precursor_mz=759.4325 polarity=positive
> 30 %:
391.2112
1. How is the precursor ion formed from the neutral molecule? [2M+Na]+
2. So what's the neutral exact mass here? 368.2212
3. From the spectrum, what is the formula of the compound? C21H28N4O2
4. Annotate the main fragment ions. 391.2112 C21H28N4NaO2+
5. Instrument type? Bruker timsTOF Pro 2
6. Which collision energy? 20 eV
7. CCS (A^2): 280.4
